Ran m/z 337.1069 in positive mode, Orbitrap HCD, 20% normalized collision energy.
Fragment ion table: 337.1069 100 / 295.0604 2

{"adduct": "[M+H]+", "neutral_mass": "336.0998", "candidate_formulas": "C20H16O5 (-0.4 ppm), C14H17N4O4P (+2.6 ppm), C11H10F2N10O (-3.2 ppm), C9H19ClF2N4O5 (-4.7 ppm); 46 CHNOPSFCl formulas within 5 ppm", "formula": "C20H16O5", "smiles": "c1cc2c(=O)c(-c3ccc4c(c3O)C=CC(C)(C)O4)coc2cc1O", "name": "Glabrone", "main_genus": "Glycyrrhiza"}
